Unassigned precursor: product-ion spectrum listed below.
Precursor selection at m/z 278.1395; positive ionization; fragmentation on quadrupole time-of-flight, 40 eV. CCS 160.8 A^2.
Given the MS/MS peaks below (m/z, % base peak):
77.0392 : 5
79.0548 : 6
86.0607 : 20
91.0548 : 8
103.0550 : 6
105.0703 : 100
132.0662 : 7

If [M+H]+ is correct, the neutral compound is 278.1395 - 1.0073 = 277.1322 Da.
Against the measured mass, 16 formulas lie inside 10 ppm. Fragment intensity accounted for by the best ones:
C8H19N7O2S +0.5 ppm, 96%
C16H15N5 -1.9 ppm, 96%
C15H19NO4 +2.9 ppm, 100%
C15H19NO4 explains m/z 132.0662 as C5H10NO3+, a fragment for which C16H15N5 has no subformula.
Chosen: C15H19NO4. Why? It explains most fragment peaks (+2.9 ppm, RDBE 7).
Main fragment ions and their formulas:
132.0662 C5H10NO3+, loss of C10H10O
105.0703 C8H9+, loss of C7H11NO4
103.0550 C8H7+, loss of C7H13NO4
91.0548 C7H7+, loss of C8H13NO4; benzyl/tropylium
86.0607 C4H8NO+, loss of C11H12O3
79.0548 C6H7+, loss of C9H13NO4
77.0392 C6H5+, loss of C9H15NO4; phenyl
Fragment-to-structure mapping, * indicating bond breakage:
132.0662 *N1CCOC(C(=O)O)C1
105.0703 *C(C)c1ccccc1
103.0550 *C(C)c1ccccc1
91.0548 *C(*)c1ccccc1
Result: 4-(3-phenylbutanoyl)morpholine-2-carboxylic acid | C15H19NO4 | CC(CC(=O)N1CCOC(C(=O)O)C1)c1ccccc1
